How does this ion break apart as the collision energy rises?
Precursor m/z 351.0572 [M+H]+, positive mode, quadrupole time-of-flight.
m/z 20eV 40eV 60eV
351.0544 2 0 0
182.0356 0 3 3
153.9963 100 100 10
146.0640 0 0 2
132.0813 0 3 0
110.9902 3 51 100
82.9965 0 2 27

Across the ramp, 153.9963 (C6H4NO2S+) is the base peak at the low end and 110.9902 (C5H3OS+) at the high end.
Top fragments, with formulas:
153.9963 C6H4NO2S+, 110.9902 C5H3OS+, 82.9965 C4H3S+
Which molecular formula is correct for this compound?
C16H15ClN2O3S
Putative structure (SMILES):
COc1ccc(Cl)c2c1N(C(=O)c1ccc(C(N)=O)s1)CCC2
What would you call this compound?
5-(5-chloro-8-methoxy-1,2,3,4-tetrahydroquinoline-1-carbonyl)thiophene-2-carboxamide
